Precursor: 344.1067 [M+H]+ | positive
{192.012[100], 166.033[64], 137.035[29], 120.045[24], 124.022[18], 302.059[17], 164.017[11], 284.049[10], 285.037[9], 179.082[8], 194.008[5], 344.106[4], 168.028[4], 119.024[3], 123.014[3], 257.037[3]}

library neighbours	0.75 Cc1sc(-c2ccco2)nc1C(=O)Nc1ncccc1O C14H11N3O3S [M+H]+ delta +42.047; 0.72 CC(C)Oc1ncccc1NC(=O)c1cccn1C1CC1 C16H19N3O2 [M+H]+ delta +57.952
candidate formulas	C25H13NO (-0.8 ppm), C17H17N3O3S (+1.1 ppm), C9H18F5N3O3S (+1.5 ppm); 76 CHNOPSFCl formulas within 10 ppm
formula	C17H17N3O3S
fragments	192.012 C9H6NO2S+; 166.033 C8H8NOS+; 137.035 C6H5N2O2+; 124.022 C6H6NS+; 120.045 C7H6NO+
smiles	CCCn1cc(NC(=O)c2csc(-c3ccc(C)o3)n2)ccc1=O
instrument	Bruker timsTOF Pro 2
collision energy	40 eV
ccs	188.9
